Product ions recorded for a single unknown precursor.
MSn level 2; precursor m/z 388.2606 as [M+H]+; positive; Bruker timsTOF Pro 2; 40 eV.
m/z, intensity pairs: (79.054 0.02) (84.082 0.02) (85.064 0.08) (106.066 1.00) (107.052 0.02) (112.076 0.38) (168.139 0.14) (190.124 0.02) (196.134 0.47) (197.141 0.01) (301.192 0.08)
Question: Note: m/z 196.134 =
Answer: C11H18NO2+
Question: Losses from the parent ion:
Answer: C4H9NO (morpholine) to 301.192
Question: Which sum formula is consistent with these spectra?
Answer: C22H33N3O3
Question: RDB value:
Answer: 8
Question: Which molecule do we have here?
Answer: 1-(2,2-dimethylpropanoyl)-N-{4-[(morpholin-4-yl)methyl]phenyl}piperidine-4-carboxamide
Question: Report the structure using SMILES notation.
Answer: c1(CN2CCOCC2)ccc(NC(=O)C2CCN(C(=O)C(C)(C)C)CC2)cc1
